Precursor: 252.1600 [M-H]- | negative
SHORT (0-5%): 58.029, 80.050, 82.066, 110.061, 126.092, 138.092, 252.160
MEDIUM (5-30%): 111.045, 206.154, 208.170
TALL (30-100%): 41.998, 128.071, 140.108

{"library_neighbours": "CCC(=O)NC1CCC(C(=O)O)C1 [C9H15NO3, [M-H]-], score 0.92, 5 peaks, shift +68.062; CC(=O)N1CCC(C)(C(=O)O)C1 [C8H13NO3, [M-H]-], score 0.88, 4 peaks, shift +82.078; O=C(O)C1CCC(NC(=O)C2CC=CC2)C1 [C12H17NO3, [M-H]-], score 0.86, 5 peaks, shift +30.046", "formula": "C14H23NO3", "fragments": "208.170 C13H22NO-; 206.154 C13H20NO-; 140.108 C8H14NO-; 128.071 C6H10NO2-; 111.045 C6H7O2-; 110.061 C6H8NO-; 82.066 C5H8N-; 41.998 CNO-", "groups": "carboxylic acid; amide", "smiles": "O=C(O)C1CCC(NC(=O)C2CCCCCC2)C1", "instrument": "Orbitrap ID-X", "collision_energy": "NCE 60"}
